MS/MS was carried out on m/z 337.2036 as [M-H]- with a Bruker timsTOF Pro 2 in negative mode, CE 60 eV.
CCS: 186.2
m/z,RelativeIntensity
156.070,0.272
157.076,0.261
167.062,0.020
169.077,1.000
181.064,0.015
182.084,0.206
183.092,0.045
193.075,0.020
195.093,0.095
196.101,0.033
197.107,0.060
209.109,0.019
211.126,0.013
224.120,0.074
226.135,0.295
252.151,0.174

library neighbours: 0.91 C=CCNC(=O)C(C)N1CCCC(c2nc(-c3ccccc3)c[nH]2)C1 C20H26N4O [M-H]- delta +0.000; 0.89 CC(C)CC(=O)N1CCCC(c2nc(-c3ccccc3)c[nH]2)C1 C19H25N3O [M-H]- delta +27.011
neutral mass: 338.2107
candidate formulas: C20H26N4O (+0.6 ppm), C16H32ClFN2O2 (-8.2 ppm), C12H27FN6O4 (+9.2 ppm); 25 CHNOPSFCl formulas within 10 ppm
formula: C20H26N4O
rdbe: 10
groups: amide, tertiary amine, benzene ring, piperidine, imidazole
smiles: CC(C(=O)NC1CC1)N1CCCC(c2nc(-c3ccccc3)c[nH]2)C1
